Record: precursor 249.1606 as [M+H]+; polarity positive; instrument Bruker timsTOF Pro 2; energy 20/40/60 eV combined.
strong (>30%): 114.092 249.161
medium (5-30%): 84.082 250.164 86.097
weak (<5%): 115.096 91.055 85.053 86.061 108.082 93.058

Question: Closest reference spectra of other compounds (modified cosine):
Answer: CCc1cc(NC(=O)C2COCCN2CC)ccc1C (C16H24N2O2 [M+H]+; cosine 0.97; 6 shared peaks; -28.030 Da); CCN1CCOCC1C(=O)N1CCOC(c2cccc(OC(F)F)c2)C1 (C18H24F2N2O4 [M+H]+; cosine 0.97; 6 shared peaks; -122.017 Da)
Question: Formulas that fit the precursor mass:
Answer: C7H20N8S (+0.6 ppm), C14H20N2O2 (+3.4 ppm), C13H25ClO2 (-4.0 ppm), C9H21ClN6 (+6.9 ppm); 7 CHNOPSFCl formulas within 10 ppm
Question: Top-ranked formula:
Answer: C14H20N2O2
Question: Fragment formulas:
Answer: 114.092 C6H12NO+, 86.097 C5H12N+, 84.082 C5H10N+
Question: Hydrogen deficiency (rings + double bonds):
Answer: 6
Question: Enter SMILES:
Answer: C(=O)(Nc1cccc(C)c1)C1CN(CC)CCO1
